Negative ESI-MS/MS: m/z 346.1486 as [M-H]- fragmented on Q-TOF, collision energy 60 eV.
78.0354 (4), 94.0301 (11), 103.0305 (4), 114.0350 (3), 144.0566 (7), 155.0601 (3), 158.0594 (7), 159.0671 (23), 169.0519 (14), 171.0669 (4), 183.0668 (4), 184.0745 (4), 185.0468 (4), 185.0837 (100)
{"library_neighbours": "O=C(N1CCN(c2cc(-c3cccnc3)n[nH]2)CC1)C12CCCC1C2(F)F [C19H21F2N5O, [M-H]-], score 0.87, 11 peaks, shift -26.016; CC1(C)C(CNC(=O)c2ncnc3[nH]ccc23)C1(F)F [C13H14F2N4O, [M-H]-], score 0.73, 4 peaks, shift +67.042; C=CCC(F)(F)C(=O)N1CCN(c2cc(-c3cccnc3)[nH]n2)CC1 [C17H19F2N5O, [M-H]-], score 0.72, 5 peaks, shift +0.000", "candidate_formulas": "C17H19F2N5O (+0.3 ppm), C14H20F3N5O2 (-3.0 ppm), C16H27Cl2N3O (+7.9 ppm); 51 CHNOPSFCl formulas within 10 ppm", "formula": "C17H19F2N5O", "smiles": "O=C(C1CC1C(F)F)N1CCN(c2cc(-c3cccnc3)n[nH]2)CC1", "name": "1-[(1S,2S)-2-(difluoromethyl)cyclopropanecarbonyl]-4-[3-(pyridin-3-yl)-1H-pyrazol-5-yl]piperazine"}
